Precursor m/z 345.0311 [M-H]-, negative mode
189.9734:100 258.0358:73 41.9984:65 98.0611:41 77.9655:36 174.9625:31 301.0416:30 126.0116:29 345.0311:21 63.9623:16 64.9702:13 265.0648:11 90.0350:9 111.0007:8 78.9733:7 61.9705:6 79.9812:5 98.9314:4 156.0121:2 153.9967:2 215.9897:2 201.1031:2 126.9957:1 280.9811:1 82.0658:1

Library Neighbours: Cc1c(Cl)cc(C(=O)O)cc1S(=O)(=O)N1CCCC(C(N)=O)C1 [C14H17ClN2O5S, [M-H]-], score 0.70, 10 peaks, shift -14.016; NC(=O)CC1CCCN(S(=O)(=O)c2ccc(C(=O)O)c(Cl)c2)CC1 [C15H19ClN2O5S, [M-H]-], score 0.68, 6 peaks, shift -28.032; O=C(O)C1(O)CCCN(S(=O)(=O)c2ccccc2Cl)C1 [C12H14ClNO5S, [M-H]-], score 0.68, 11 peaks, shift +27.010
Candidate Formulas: C13H8FN6O3P (+1.2 ppm), C13H15ClN2O5S (-1.9 ppm), C14H16ClO6P (+3.1 ppm), C10H10N4O10 (-3.8 ppm), C13H13Cl2FN4O2 (-4.6 ppm); 66 CHNOPSFCl formulas within 5 ppm
Formula: C13H15ClN2O5S
Fragments: 258.0358 C11H13ClNO2S-, 189.9734 C6H5ClNO2S-, 98.0611 C5H8NO-, 77.9655 NO2S-, 41.9984 CNO-
Diagnostic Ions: 41.9984 = cyanate
Rdbe: 7
Smiles: NC(=O)C1CCCN(S(=O)(=O)c2ccc(C(=O)O)cc2Cl)C1
Instrument: Orbitrap ID-X, MSn scans merged into one pseudo-MS2
Collision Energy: stepped or merged NCE 20/30/40/60
